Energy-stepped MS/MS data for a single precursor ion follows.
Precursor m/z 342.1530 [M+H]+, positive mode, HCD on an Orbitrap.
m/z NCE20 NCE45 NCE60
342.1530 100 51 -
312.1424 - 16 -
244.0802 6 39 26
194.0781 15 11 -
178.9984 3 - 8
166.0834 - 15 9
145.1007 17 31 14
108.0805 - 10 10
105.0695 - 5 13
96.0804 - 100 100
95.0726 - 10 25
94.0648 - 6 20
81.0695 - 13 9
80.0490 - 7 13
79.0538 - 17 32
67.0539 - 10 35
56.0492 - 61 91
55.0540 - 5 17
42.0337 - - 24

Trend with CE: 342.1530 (C15H19F3N5O+) dominant early, 96.0804 (C6H10N+) dominant late.
Q: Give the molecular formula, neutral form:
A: C15H18F3N5O
Q: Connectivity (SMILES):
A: Cc1c(N2CCC3(CCO3)CC2)nn2c(C(F)(F)F)nnc2c1C
Q: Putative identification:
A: 7-[7,8-dimethyl-3-(trifluoromethyl)-[1,2,4]triazolo[4,3-b]pyridazin-6-yl]-1-oxa-7-azaspiro[3.5]nonane
